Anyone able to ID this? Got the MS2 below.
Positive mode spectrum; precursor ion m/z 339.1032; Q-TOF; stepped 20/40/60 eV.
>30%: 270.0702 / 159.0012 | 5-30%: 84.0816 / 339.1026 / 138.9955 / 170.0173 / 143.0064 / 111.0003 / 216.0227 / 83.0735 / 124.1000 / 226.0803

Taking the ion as [M+H]+, the neutral mass is 339.1032 - 1.0073 = 338.0959 Da.
Of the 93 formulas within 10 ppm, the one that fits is C15H16ClFN4O2 (+4.0 ppm, RDBE 9).
Product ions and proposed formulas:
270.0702 C13H14ClFNO2+, loss of C2H3N3
170.0173 C8H6ClFN+, loss of C7H11N3O2
159.0012 C7H5ClFO+, loss of C8H12N4O
143.0064 C7H5ClF+, loss of C8H12N4O2
84.0816 C5H10N+, loss of C10H7ClFN3O2; tetrahydropyridinium (piperidine type)
Assign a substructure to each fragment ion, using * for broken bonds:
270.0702 *C1CCCN(C(C(=O)O)c2c(F)cccc2Cl)C1
143.0064 *C(*)c1c(F)cccc1Cl
84.0816 *C1CCCN(*)C1
Hence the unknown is O=C(O)C(c1c(F)cccc1Cl)N1CCCC(n2ccnn2)C1, corresponding to C15H16ClFN4O2.
